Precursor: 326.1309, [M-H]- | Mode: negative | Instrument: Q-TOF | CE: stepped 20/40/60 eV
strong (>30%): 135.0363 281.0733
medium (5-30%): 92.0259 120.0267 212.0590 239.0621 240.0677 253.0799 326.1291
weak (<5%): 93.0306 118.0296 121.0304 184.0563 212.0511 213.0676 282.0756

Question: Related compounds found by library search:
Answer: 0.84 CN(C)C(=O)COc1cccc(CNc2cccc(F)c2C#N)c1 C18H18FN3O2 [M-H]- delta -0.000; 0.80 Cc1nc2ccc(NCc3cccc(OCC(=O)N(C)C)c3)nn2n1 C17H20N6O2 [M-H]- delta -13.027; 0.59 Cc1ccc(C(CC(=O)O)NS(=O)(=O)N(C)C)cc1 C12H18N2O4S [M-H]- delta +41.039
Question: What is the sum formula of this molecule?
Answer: C18H18FN3O2
Question: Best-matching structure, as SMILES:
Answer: CN(C)C(=O)COc1cccc(CNc2ccc(F)cc2C#N)c1
